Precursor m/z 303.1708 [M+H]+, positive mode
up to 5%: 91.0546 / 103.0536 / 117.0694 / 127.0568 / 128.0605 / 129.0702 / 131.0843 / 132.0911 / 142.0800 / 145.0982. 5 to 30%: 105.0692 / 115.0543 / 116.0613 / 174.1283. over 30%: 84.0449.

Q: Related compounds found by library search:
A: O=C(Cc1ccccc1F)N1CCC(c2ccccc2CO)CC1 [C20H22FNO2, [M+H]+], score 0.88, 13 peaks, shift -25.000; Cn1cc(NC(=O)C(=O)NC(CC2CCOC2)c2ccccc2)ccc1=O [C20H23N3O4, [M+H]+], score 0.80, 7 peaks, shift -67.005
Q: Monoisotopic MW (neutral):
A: 302.1630
Q: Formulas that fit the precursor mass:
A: C10H22N8OS (-0.7 ppm), C17H22N2O3 (+1.6 ppm), C13H26F3O2P (+4.2 ppm), C12H22F4N2O2 (+5.9 ppm); 21 CHNOPSFCl formulas within 10 ppm
Q: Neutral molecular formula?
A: C17H22N2O3
Q: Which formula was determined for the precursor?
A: C17H23N2O3+
Q: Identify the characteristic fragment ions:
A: 91.0546 = benzyl/tropylium
Q: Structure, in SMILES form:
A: O=C1CCC(C(=O)N2CCC(c3ccccc3CO)CC2)N1
Q: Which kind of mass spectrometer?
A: Bruker timsTOF Pro 2
Q: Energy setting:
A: 60 eV
Q: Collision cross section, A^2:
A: 169.6
